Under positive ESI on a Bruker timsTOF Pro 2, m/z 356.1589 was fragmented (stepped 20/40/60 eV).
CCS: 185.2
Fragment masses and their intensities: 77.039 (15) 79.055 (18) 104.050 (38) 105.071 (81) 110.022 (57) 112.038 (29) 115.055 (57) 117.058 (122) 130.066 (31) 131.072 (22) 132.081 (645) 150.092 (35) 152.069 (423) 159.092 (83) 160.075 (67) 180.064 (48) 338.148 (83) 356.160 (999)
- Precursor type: [M+H]+
- Which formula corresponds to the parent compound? C17H20F3N3O2
- Proposed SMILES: O=C(NC1CCCN(CC(F)(F)F)C1=O)c1ccc2c(n1)CCCC2
- Identify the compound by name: N-[2-oxo-1-(2,2,2-trifluoroethyl)piperidin-3-yl]-5,6,7,8-tetrahydroquinoline-2-carboxamide
